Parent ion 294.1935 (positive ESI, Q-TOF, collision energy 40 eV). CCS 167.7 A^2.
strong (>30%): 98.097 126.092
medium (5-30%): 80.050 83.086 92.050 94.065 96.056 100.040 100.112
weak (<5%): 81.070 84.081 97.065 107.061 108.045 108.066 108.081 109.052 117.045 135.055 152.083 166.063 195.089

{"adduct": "[M+H]+", "formula": "C14H23N5O2", "smiles": "C1CCCN(C(=O)N2CC(OC)C(c3c[nH]nn3)C2)C1C", "name": "rac-1-[(3R,4R)-3-methoxy-4-(1H-1,2,3-triazol-4-yl)pyrrolidine-1-carbonyl]-2-methylpiperidine"}
